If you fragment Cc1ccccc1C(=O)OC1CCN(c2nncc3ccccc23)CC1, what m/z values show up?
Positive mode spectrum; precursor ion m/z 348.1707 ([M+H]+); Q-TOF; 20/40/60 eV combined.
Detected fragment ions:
>30%: m/z 91.0549 [C7H7+] 119.0496 [C8H7O+] 158.0716 [C9H8N3+] 212.1188 [C13H14N3+] 348.1718 [C21H22N3O2+]
5-30%: m/z 129.0452 [C8H5N2+] 131.0609 [C8H7N2+] 184.0874 [C11H10N3+]
<5%: m/z 102.0344 130.0542 [C8H6N2+] 168.0787 170.0727 [C10H8N3+]
Ion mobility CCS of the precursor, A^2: 185.7
